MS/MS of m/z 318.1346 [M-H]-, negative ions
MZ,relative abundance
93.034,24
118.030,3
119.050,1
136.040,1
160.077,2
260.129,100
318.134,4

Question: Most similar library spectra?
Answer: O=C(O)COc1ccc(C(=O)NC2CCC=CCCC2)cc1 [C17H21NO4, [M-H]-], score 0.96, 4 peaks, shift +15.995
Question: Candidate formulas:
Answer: C17H21NO5 (-0.3 ppm), C8H23FN5O5P (-0.6 ppm), C12H21F4NO4 (+3.8 ppm), C10H19ClFN9 (-5.4 ppm), C9H22FN3O8 (+8.7 ppm); 35 CHNOPSFCl formulas within 10 ppm
Question: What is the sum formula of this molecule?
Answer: C17H21NO5
Question: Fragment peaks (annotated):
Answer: 260.129 C15H18NO3-; 93.034 C6H5O-
Question: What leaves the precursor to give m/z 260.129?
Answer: C2H2O2
Question: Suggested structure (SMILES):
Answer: CC1(NC(=O)c2ccc(OCC(=O)O)cc2)CCOC1C1CC1
Question: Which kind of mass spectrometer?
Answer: Bruker timsTOF Pro 2
Question: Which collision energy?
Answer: stepped 20/40/60 eV
Question: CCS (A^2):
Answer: 201.0
